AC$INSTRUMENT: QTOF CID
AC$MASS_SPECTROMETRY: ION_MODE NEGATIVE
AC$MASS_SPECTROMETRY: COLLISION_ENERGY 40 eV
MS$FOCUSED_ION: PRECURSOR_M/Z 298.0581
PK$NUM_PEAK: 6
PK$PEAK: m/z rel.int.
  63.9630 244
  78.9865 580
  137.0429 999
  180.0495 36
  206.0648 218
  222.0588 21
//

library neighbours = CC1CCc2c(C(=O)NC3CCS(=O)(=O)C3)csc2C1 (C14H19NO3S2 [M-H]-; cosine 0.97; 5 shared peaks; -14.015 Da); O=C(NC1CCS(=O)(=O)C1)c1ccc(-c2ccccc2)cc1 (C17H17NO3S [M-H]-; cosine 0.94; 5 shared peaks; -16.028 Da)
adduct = [M-H]-
candidate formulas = C13H17NO3S2 (+1.3 ppm), C15H16Cl2FN (+3.3 ppm), C12H14ClN3O4 (-6.4 ppm), C11H14FN5S2 (-7.0 ppm); 44 CHNOPSFCl formulas within 10 ppm
formula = C13H17NO3S2
smiles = C1C(NC(=O)c2csc3c2CCCC3)CCS1(=O)=O
